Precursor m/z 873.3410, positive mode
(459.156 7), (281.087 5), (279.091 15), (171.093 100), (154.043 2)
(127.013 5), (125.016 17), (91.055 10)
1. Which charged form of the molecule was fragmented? [2M+H]+
2. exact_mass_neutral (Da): 436.1666
3. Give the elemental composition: C24H25ClN4O2
4. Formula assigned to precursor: C48H51Cl2N8O4+
5. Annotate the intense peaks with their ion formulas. 125.016 C7H6Cl+, 91.055 C7H7+
6. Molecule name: N-[(1-benzyl-1H-pyrazol-4-yl)methyl]-1-[(2-chlorophenyl)methyl]-N-methyl-5-oxopyrrolidine-3-carboxamide
7. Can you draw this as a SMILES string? CN(Cc1cnn(Cc2ccccc2)c1)C(=O)C1CC(=O)N(Cc2ccccc2Cl)C1
8. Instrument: Bruker timsTOF Pro 2
9. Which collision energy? 60 eV
10. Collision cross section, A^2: 284.9
